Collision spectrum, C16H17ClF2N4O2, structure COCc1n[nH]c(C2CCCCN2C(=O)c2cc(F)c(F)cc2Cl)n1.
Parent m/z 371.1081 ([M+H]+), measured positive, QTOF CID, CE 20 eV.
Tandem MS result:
mass_to_charge = np.array([371.1093, 339.0830, 174.9766, 311.0764, 258.0497, 148.0874, 84.0813, 164.1060])
intensity = np.array([100, 49, 14, 13, 10, 7, 7, 3])
